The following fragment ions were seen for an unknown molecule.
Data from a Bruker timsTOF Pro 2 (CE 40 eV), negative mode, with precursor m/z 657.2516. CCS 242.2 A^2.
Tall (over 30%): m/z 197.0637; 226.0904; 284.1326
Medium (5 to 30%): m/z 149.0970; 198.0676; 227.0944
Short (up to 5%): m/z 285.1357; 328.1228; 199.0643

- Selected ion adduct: [2M-H]-
- Neutral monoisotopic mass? 329.1297
- Calculated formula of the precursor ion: C30H45N2O10S2-
- Give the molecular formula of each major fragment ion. 328.1228 C15H22NO5S-, 284.1326 C14H22NO3S-, 226.0904 C11H16NO2S-, 197.0637 C10H13O2S-, 149.0970 C10H13O-
- Give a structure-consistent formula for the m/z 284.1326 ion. C14H22NO3S-
- Elemental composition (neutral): C15H23NO5S
- Double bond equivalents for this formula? 5
- Substructure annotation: carboxylic acid, alcohol, sulfonamide, benzene ring
- Give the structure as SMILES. Cc1cc(C)c(S(=O)(=O)N(C)C(C)CO)c(C)c1CC(=O)O
- Any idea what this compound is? 2-{3-[(1-hydroxypropan-2-yl)(methyl)sulfamoyl]-2,4,6-trimethylphenyl}acetic acid
